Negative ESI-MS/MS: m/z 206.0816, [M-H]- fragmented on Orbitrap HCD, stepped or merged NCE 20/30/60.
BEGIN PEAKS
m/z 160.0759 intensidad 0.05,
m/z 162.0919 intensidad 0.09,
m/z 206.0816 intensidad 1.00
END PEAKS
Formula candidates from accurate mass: C6H14ClN5O (+0.9 ppm), C5H14N5O2P (+1.8 ppm), C11H13NO3 (-3.2 ppm); 4 CHNOPSFCl formulas within 5 ppm
What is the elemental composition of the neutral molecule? C11H13NO3
Which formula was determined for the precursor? C11H12NO3-
Label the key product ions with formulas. 162.0919 C10H12NO-; 160.0759 C10H10NO-
Loss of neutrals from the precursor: CO2 (carbon dioxide) to 162.0919, CH2O2 (formic acid (or H2O + CO)) to 160.0759
Putative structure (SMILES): COc1ccc2c(c1)NC(C(=O)O)CC2
Identify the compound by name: 7-Methoxy-1,2,3,4-tetrahydroquinoline-2-carboxylic acid
